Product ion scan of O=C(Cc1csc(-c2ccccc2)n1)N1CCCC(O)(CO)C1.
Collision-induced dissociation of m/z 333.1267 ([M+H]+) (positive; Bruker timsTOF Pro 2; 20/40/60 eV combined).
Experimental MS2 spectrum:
Big peaks	96.082 [C6H10N+] 114.092 [C6H12NO+] 174.038 [C10H8NS+] 333.127 [C17H21N2O3S+]
Mid-size peaks	84.081 [C5H10N+] 104.050 [C7H6N+] 285.106 [C16H17N2OS+] 315.117 [C17H19N2O2S+]
Small peaks	70.996 132.103 [C6H14NO2+] 202.033 [C11H8NOS+] 220.043 [C11H10NO2S+] 297.106 [C17H17N2OS+]
Ion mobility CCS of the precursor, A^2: 179.3
